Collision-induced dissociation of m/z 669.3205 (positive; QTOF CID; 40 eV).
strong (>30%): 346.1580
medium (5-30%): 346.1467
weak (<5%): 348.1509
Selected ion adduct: [2M+Na]+
What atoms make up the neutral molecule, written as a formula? C16H25N3O2S
